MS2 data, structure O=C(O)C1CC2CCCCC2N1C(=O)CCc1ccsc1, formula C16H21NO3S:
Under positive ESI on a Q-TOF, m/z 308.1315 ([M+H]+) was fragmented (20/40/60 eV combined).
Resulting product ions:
74.0241(14%) = C2H4NO2+
77.0388(4%) = C6H5+
79.0545(6%) = C6H7+
81.0704(15%) = C6H9+
97.0111(52%) = C5H5S+
107.0857(4%) = C8H11+
111.0268(27%) = C6H7S+
124.1127(100%) = C8H14N+
139.0218(3%) = C7H7OS+
170.1182(98%) = C9H16NO2+
262.1265(24%) = C15H20NOS+
308.1318(39%) = C16H22NO3S+
